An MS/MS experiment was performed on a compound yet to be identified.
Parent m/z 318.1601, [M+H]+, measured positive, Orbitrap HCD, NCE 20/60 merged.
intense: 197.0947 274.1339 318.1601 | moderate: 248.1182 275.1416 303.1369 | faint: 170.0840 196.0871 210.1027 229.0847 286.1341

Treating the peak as [M+H]+ leaves a neutral of 318.1601 - 1.0073 = 317.1528 Da.
5 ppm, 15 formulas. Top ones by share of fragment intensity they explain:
C20H19N3O 0.0 ppm, 97%
C12H20F5N3O +0.5 ppm, 94%
C10H17F2N9O +1.3 ppm, 97%
C10H25FN3O5P +3.9 ppm, 94%
Fragment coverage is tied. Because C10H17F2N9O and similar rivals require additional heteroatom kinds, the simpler C20H19N3O is chosen (0.0 ppm; RDBE 13).
Working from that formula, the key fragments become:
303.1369 C19H17N3O+, loss of a methyl radical (CH3)
274.1339 C18H16N3+, loss of C2H4O
210.1027 C13H12N3+, loss of C7H8O
197.0947 C12H11N3+, loss of C8H9O
Structural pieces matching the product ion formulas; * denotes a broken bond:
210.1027 *N1C(C)=Nc2ccc(C)c3nc(C)cc1c23
Candidate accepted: COc1ccc(N2C(C)=Nc3ccc(C)c4nc(C)cc2c34)cc1, C20H19N3O.
